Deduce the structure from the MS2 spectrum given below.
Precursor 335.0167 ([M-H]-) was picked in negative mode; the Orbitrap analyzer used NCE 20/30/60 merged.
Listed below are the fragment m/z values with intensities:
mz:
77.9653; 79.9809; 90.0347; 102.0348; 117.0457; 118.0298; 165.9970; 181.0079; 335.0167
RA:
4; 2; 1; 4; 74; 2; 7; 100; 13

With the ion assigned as [M-H]-, the free molecule has mass 335.0167 + 1.0073 = 336.0240.
5 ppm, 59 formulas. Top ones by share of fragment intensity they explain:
C12H6F2N6O2S -0.4 ppm, 100%
C14H12N2O4S2 +0.4 ppm, 100%
C9H13ClN6O2S2 +2.9 ppm, 100%
Tied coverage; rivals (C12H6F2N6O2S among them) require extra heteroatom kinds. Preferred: C14H12N2O4S2, +0.4 ppm, RDBE 10.
Major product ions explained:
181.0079 C7H5N2O2S-, loss of C7H6O2S
165.9970 C7H4NO2S-, loss of C7H7NO2S
102.0348 C7H4N-, loss of C7H7NO4S2
77.9653 NO2S-, loss of C14H11NO2S
The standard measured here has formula C14H12N2O4S2 and structure N#Cc1cccc(S(=O)(=O)NC(CC(=O)O)c2ccsc2)c1.
